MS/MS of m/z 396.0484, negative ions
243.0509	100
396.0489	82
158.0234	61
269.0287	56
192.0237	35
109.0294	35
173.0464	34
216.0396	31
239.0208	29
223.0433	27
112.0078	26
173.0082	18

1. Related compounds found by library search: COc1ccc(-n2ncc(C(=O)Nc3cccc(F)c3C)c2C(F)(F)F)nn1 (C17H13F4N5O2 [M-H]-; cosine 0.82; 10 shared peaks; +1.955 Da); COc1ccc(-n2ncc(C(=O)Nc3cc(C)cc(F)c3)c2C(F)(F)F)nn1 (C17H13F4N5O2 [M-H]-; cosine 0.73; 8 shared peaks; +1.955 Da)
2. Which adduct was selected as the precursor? [M-H]-
3. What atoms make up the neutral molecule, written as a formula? C16H11ClF3N5O2
4. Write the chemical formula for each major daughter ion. 223.0433 C9H5F2N4O-; 173.0464 C8H5N4O-
5. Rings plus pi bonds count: 12
6. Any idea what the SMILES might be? COc1ccc(-n2ncc(C(=O)Nc3cccc(Cl)c3)c2C(F)(F)F)nn1
7. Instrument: Bruker timsTOF Pro 2
8. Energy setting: 20/40/60 eV combined
9. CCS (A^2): 196.5
